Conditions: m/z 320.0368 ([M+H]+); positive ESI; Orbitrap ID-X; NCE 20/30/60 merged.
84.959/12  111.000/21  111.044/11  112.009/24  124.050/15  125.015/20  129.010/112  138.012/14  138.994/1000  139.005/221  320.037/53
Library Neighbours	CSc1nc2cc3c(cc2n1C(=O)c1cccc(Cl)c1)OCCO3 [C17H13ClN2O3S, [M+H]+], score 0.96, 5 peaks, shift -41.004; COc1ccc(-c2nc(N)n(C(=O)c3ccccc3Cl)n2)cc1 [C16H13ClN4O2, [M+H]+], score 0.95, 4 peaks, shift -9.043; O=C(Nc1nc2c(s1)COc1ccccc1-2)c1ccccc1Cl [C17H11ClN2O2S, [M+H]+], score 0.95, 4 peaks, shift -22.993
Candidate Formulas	C13H10ClN5OS (+0.2 ppm), C6H9F4N7S2 (-0.5 ppm), C9H13Cl2F2N3O3 (-2.1 ppm), C9H8F2N5O4P (+4.2 ppm), C11H14NO6PS (+4.9 ppm); 37 CHNOPSFCl formulas within 5 ppm
Formula	C13H10ClN5OS
Groups	ketone; thioether; benzene ring; pyrimidine; aryl chloride
Smiles	Cn1nnc2c(SCC(=O)c3ccc(Cl)cc3)ncnc21
